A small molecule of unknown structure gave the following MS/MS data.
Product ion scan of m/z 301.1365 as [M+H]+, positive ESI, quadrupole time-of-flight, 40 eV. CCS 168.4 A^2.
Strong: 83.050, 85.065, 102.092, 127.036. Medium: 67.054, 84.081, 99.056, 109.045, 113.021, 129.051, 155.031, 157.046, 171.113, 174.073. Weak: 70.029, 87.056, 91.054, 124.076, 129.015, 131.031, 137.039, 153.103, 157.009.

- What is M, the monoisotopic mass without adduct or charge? 300.1285
- formula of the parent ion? C14H19F2N2O3+
- m/z 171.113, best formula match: C8H15N2O2+
- To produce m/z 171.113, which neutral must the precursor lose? C6H4F2O
- Identify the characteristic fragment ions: 109.045 = fluorobenzyl
- What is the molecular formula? C14H18F2N2O3
- Determine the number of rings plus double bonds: 6
- Enter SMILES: O=C(NCCOc1ccc(F)c(F)c1)NCC1CCOC1
